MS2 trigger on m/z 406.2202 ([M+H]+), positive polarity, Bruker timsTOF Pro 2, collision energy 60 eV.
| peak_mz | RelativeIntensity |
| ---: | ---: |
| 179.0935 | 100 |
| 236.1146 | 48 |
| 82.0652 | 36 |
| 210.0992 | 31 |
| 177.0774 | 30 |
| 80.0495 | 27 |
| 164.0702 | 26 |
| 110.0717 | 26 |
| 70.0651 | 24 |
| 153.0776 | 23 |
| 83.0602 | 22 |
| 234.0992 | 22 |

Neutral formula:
C18H27N7O4
Any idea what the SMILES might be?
Cn1c(=O)c2c(nc(N3CCN(CC(=O)N4CCOCC4)CC3)n2C)n(C)c1=O
Molecule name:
1,3,7-trimethyl-8-{4-[2-(morpholin-4-yl)-2-oxoethyl]piperazin-1-yl}-2,3,6,7-tetrahydro-1H-purine-2,6-dione
